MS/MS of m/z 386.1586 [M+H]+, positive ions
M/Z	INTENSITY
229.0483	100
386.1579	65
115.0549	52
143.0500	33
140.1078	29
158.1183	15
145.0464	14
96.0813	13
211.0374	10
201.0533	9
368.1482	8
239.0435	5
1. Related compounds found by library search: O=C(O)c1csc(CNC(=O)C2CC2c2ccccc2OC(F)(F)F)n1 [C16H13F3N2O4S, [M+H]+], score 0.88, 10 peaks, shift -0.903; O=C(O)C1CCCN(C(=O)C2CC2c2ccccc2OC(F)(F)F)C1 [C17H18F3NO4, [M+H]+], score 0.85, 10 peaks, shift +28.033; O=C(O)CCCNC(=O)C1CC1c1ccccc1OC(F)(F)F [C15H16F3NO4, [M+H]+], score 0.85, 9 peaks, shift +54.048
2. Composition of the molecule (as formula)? C19H22F3NO4
3. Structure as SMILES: O=C(O)CCC1CCCN(C(=O)C2CC2c2ccccc2OC(F)(F)F)C1
4. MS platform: Bruker timsTOF Pro 2
5. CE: stepped 20/40/60 eV
6. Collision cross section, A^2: 181.2
